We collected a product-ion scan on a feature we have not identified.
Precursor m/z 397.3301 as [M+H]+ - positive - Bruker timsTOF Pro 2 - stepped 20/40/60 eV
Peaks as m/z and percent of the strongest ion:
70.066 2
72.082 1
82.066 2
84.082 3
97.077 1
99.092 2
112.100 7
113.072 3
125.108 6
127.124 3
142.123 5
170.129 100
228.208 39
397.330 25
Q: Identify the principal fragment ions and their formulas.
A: 228.208 C12H26N3O+, 170.129 C8H16N3O+, 142.123 C8H16NO+, 127.124 C7H15N2+, 125.108 C7H13N2+, 113.072 C5H9N2O+, 112.100 C6H12N2+, 84.082 C5H10N+
Q: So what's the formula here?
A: C20H40N6O2
Q: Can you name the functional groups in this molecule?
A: tertiary amine; urea; piperazine; morpholine
Q: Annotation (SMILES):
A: CC(C)N1CCOC(CN2CCN(C(=O)NCC3CN(C)CCN3C)CC2)C1
